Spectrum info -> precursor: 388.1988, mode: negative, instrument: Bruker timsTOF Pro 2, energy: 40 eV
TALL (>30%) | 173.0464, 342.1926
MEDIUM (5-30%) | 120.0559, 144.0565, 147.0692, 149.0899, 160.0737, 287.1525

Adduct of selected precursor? [M+HCOO]-. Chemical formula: C18H25N5O2. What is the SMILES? CCn1cc(-c2nn(C)cc2C(=O)NC2CCOC3(CCC3)C2)cn1. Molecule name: 1'-ethyl-1-methyl-N-{5-oxaspiro[3.5]nonan-8-yl}-1H,1'H-[3,4'-bipyrazole]-4-carboxamide.
